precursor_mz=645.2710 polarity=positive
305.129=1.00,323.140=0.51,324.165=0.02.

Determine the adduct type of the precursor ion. [2M+H]+. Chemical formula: C19H18N2O3. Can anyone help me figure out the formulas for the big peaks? 323.140 C19H19N2O3+, 305.129 C19H17N2O2+. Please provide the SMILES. CCOc1ccc(NC(=O)c2cncc3ccccc23)cc1CO. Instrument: Bruker timsTOF Pro 2. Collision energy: 40 eV. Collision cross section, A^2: 255.2.
